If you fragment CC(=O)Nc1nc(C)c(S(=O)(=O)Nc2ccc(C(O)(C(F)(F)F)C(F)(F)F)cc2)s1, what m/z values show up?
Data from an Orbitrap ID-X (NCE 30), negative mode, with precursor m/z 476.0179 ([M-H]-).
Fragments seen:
**major (over 30%)** 258.035, 111.002 [C4H3N2S-]
**moderate (5 to 30%)** 406.014 [C14H11F3N3O4S2-], 434.006 [C13H10F6N3O3S2-], 476.018 [C15H12F6N3O4S2-], 188.032, 187.024, 256.020, 155.028 [C6H7N2OS-]
**minor (up to 5%)** 83.025
